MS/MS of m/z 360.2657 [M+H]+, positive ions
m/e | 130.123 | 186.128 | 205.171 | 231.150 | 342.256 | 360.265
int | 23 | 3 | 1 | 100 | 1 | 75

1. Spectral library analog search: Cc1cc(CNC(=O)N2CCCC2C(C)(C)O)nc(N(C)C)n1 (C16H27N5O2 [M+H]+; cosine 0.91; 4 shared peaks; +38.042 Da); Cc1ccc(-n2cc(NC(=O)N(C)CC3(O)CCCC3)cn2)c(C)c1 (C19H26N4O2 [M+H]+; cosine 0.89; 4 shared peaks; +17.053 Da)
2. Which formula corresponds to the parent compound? C21H33N3O2
3. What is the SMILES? CCC1(CO)CCCN1C(=O)NCC1CCN(CCc2ccccc2)C1
4. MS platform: Bruker timsTOF Pro 2
5. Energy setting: 20 eV
6. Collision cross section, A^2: 187.5
